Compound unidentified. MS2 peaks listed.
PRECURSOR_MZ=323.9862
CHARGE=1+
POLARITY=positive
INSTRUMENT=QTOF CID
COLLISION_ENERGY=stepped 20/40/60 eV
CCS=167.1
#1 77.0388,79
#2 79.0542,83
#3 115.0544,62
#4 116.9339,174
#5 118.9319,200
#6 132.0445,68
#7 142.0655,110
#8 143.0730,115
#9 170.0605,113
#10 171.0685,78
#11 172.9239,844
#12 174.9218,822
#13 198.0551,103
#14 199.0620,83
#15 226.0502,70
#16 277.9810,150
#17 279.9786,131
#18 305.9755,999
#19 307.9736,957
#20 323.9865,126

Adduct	[M+H]+
Precursor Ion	C13H11BrNO4+
Fragments	305.9755 C13H9BrNO3+, 277.9810 C12H9BrNO2+, 199.0620 C12H9NO2+, 198.0551 C12H8NO2+, 172.9239 C5H2BrO2+, 170.0605 C11H8NO+, 116.9339 C3H2Br+, 79.0542 C6H7+
Neutral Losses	H2O (water) to 305.9755, CH2O2 (formic acid (or H2O + CO)) to 277.9810
Diagnostic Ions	77.0388 = phenyl
Formula	C13H10BrNO4
Smiles	c1cc(C(=O)Nc2ccc(C)c(C(=O)O)c2)oc1Br
